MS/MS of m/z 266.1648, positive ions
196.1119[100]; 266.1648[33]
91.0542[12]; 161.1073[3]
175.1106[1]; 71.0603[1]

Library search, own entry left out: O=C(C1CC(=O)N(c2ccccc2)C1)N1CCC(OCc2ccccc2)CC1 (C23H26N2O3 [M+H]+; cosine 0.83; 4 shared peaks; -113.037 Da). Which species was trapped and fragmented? [M+H]+. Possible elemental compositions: C7H17F2N9 (+0.1 ppm), C9H23N5O2S (+1.0 ppm), C17H19N3 (-1.4 ppm). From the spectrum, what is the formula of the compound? C17H19N3. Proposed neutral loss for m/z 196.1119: C3H6N2. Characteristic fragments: 91.0542 = benzyl/tropylium. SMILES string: c1ccc(CN(CC2=NCCN2)c2ccccc2)cc1. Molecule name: antazoline. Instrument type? Orbitrap ID-X. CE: NCE 20%.
